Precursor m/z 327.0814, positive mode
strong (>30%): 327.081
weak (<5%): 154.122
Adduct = [M+H]+
Formula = C13H19BrN4O
Smiles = Brc1cnc(NC2CCN(C3CCOCC3)C2)nc1
Instrument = Orbitrap ID-X
Collision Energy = NCE 20
